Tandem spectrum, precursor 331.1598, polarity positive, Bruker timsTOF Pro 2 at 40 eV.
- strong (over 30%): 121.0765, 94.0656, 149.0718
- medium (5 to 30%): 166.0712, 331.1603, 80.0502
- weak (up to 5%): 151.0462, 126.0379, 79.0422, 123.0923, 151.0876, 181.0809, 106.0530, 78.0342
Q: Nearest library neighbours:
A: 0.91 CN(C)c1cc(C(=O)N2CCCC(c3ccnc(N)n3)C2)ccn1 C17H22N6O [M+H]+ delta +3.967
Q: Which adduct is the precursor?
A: [M+H]+
Q: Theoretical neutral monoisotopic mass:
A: 330.1514
Q: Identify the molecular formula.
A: C17H22N4OS
Q: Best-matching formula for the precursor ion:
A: C17H23N4OS+
Q: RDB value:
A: 9
Q: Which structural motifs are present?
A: amide, pyridine, piperidine, thiazole
Q: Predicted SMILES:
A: Cc1csc(C2CCCN(C(=O)c3ccnc(N(C)C)c3)C2)n1
